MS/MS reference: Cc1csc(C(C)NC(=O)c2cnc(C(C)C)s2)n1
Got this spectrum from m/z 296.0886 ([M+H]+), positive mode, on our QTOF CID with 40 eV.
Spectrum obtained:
HIGH (30-100%): 126.0380 [C6H8NS+]
MID (5-30%): 154.0330 [C7H8NOS+]	83.9912 [C3H2NS+]
LOW (0-5%): 197.0752 [C9H13N2OS+]	128.0538 [C6H10NS+]	113.0302 [C5H7NS+]	73.0115
